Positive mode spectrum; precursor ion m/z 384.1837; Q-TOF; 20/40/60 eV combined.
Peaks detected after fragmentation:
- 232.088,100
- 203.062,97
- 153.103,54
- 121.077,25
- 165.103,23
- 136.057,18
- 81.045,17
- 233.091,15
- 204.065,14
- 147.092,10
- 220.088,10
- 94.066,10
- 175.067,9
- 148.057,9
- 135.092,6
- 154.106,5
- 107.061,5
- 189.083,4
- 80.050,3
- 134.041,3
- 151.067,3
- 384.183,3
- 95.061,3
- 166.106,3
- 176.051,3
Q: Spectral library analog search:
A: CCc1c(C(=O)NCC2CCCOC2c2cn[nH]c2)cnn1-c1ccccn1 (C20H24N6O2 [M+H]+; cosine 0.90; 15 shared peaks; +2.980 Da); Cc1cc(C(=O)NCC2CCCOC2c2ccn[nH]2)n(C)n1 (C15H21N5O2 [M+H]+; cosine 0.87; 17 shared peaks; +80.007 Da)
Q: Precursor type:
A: [M+H]+
Q: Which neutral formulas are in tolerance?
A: C11H25N7O8 (-0.1 ppm), C20H22FN5O2 (+1.7 ppm), C17H26ClF4N3 (+3.4 ppm), C16H31Cl2N3O3 (+5.7 ppm), C23H29NS2 (+6.0 ppm); 64 CHNOPSFCl formulas within 10 ppm
Q: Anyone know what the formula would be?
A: C20H22FN5O2
Q: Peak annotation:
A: 232.088 C12H11FN3O+; 203.062 C11H8FN2O+; 165.103 C9H13N2O+
Q: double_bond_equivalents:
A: 12
Q: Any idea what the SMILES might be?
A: Cc1c(C(=O)NCC2CCCOC2c2cn[nH]c2)cnn1-c1ccc(F)cc1
